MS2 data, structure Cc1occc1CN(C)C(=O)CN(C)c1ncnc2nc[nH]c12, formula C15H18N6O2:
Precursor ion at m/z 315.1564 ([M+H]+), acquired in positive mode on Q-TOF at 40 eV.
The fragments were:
abundant: 95.0494 [C6H7O+]	162.0782 [C7H8N5+]
less abundant: 135.0668	148.0624 [C6H6N5+]	190.0731 [C8H8N5O+]
low abundance: 121.0510 [C5H5N4+]	150.0783 [C6H8N5+]	221.1154 [C9H13N6O+]
CCS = 172.2
